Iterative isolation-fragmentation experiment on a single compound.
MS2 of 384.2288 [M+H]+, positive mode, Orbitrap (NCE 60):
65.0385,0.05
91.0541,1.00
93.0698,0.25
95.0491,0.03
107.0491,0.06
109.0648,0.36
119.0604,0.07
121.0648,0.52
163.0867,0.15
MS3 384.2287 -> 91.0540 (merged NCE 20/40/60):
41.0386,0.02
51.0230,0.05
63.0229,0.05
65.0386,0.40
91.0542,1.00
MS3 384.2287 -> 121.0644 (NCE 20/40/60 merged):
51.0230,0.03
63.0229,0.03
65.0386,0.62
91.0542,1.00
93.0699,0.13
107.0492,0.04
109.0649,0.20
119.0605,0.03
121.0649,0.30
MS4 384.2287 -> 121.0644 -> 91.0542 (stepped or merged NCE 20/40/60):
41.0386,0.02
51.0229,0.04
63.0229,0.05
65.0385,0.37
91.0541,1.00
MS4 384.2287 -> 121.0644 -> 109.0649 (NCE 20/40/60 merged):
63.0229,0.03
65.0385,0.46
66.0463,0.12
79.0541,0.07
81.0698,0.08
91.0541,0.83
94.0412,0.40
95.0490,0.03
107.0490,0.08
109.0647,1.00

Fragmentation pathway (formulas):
C22H30N3O3+ -(C15H23N3O3)-> C7H7+
C22H30N3O3+ -(C14H21N3O2)-> C8H9O+ -(CH2O)-> C7H7+
C22H30N3O3+ -(C14H21N3O2)-> C8H9O+ -(C)-> C7H9O+
Which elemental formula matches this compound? C22H29N3O3. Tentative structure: COc1ccccc1CN(CC1CCCO1)C(=O)c1c2c(nn1C)CCCC2.
